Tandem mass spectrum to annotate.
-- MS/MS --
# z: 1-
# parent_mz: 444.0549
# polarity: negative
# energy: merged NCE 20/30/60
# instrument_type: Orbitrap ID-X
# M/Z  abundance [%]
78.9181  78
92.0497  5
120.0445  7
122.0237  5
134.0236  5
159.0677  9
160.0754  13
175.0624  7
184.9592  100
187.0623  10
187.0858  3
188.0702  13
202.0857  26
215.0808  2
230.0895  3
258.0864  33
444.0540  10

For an [M-H]- ion, the uncharged species has mass 444.0549 + 1.0073 = 445.0622 Da.
The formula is C20H20BrN3O4 (-3.5 ppm, RDBE 12).
Sub-formulas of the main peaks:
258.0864 C13H12N3O3-, loss of C7H7BrO
188.0702 C11H10NO2-, loss of C9H9BrN2O2
187.0623 C11H9NO2-, loss of C9H10BrN2O2
175.0624 C10H9NO2-, loss of C10H10BrN2O2
160.0754 C10H10NO-, loss of C10H9BrN2O3
120.0445 C7H6NO-, loss of C13H13BrN2O3
92.0497 C6H6N-, loss of C14H13BrN2O4
78.9181 Br-, loss of C20H19N3O4; bromide
The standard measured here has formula C20H20BrN3O4 and structure Cc1cc(Br)ccc1OCC(=O)NNC(=O)c1ccc(NC(=O)C2CC2)cc1.
